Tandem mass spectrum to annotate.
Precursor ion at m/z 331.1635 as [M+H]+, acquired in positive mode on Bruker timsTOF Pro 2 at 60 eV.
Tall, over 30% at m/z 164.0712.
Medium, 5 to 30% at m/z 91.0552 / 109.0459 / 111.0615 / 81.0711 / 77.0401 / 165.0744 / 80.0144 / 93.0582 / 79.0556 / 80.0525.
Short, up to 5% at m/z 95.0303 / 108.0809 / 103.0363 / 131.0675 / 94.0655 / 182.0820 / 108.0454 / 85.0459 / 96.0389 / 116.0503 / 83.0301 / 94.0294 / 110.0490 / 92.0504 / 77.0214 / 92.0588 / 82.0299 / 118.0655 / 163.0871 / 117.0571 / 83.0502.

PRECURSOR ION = C16H22F3N2O2+
FRAGMENTS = 164.0712 C9H10NO2+; 81.0711 C6H9+
FORMULA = C16H21F3N2O2
RDBE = 6
GROUPS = amide; trifluoromethyl
SMILES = O=C(NC1CCCC(C(F)(F)F)C1)c1noc2c1CCCCC2
NAME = N-[3-(trifluoromethyl)cyclohexyl]-4H,5H,6H,7H,8H-cyclohepta[d][1,2]oxazole-3-carboxamide
